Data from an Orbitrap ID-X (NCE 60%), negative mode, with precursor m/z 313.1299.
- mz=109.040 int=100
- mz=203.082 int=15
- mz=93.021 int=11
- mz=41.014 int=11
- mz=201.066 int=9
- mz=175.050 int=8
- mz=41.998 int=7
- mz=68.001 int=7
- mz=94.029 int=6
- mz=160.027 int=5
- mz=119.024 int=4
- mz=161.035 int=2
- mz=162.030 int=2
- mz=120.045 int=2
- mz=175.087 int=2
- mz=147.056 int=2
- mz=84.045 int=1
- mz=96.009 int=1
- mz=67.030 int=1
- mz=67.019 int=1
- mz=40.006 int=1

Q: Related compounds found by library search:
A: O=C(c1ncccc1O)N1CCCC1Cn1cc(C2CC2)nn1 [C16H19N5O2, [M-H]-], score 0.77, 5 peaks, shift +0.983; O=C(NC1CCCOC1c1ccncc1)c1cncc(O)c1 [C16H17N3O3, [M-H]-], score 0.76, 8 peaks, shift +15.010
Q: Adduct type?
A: [M-H]-
Q: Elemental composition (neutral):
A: C16H18N4O3
Q: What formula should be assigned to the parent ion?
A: C16H17N4O3-
Q: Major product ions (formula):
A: 203.082 C11H11N2O2-; 109.040 C5H5N2O-; 41.014 CHN2-
Q: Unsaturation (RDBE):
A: 10
Q: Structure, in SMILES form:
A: n1oc(C2CC2)nc1C1CCCCN1C(=O)c1cncc(O)c1
